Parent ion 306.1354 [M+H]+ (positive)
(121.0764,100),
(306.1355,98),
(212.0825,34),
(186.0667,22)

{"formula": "C17H15N5O", "precursor_ion": "C17H16N5O+", "groups": "benzene ring, pyridine, furan, pyrimidine", "smiles": "c1ccc(NCCNc2ncnc3c2oc2ccccc23)nc1", "instrument": "Bruker timsTOF Pro 2", "collision_energy": "20 eV", "ccs": "169.7"}
